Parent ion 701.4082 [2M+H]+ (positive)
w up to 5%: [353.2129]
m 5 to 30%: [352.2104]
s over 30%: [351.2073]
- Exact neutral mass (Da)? 350.1994
- Proposed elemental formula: C22H26N2O2
- MS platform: Bruker timsTOF Pro 2
- Which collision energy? 20 eV
- CCS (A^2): 269.2
